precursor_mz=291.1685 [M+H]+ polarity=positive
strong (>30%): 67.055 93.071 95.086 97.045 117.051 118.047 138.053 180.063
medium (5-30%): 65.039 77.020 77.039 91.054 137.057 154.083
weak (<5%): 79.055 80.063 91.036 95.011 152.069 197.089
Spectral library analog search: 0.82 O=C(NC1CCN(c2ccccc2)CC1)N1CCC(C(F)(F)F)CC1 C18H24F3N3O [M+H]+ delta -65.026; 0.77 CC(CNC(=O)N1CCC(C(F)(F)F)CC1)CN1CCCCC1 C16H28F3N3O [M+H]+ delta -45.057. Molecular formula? C14H21F3N2O. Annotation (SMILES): O=C(NC(C1CC1)C1CC1)N1CCC(C(F)(F)F)CC1. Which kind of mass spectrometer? Bruker timsTOF Pro 2. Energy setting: 40 eV. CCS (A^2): 165.6.
